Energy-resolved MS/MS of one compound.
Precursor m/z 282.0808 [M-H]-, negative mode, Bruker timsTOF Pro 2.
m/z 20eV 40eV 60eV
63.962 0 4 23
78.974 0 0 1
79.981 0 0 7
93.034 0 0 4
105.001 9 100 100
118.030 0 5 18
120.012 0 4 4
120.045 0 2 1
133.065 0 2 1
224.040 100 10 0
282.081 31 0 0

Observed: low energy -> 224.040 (C10H10NO3S-) base peak; high energy -> 105.001 (C3H5O2S-) base peak.
Fragments: 224.040 C10H10NO3S-, 118.030 C7H4NO-, 105.001 C3H5O2S-, 63.962 O2S-
Formula: C13H17NO4S
Name: rac-N-[(3R,4R)-3-(hydroxymethyl)-3,4-dihydro-2H-1-benzopyran-4-yl]cyclopropanesulfonamide
Smiles: C1(CO)COc2ccccc2C1NS(=O)(=O)C1CC1
